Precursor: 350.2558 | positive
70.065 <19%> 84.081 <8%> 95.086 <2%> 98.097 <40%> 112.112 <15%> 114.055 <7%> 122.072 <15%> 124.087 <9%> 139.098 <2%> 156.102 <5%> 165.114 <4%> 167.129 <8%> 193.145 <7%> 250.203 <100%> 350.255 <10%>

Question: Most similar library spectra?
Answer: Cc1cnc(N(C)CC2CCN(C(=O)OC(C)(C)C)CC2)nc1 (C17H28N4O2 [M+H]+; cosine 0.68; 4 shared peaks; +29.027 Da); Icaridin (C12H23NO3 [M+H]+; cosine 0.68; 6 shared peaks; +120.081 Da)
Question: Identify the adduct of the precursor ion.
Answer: [M+H]+
Question: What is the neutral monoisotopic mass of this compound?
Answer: 349.2478
Question: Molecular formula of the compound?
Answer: C18H31N5O2
Question: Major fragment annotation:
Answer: 250.203 C13H24N5+; 98.097 C6H12N+; 70.065 C4H8N+
Question: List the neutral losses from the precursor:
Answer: C5H8O2 (a Boc group, as isobutene + CO2) to 250.203
Question: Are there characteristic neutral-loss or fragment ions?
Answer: 70.065 = pyrrolinium (proline/pyrrolidine immonium)
Question: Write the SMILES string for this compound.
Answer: CC(CC1CCCN1C(=O)OC(C)(C)C)NC1CCCn2ncnc21
Question: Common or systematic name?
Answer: tert-butyl 2-[2-({5H,6H,7H,8H-[1,2,4]triazolo[1,5-a]pyridin-8-yl}amino)propyl]pyrrolidine-1-carboxylate
Question: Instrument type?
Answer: Bruker timsTOF Pro 2
Question: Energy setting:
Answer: 20/40/60 eV combined
Question: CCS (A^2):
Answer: 185.0
